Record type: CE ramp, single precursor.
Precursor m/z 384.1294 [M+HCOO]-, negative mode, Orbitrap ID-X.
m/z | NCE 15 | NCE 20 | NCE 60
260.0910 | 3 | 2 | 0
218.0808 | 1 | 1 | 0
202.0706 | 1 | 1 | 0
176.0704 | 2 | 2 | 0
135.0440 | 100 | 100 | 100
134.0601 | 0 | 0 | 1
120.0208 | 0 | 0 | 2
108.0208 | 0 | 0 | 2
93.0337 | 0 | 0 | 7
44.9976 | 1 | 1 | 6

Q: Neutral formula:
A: C16H21NO7
Q: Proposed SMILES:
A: CC(=O)NC1C(Oc2ccc(C(C)=O)cc2)OC(CO)C(O)C1O
